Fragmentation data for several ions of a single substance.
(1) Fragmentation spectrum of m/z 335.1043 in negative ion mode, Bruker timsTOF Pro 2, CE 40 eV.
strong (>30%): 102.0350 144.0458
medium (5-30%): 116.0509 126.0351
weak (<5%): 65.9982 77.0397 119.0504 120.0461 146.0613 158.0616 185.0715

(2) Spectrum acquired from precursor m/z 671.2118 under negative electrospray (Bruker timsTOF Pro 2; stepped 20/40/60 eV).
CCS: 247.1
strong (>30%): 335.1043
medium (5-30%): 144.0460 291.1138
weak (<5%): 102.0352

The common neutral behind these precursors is 336.1116 from 335.1043 as [M-H]-; 336.1095 from 671.2118 as [2M-H]-.
{"formula": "C19H16N2O4", "fragments": "from the [M-H]- precursor, 144.0458 C9H6NO-, 126.0351 C9H4N-, 116.0509 C8H6N-, 102.0350 C7H4N-, 65.9982 C3NO-", "smiles": "CC(NC(=O)c1cccc(C(=O)O)c1)c1ncc(-c2ccccc2)o1"}
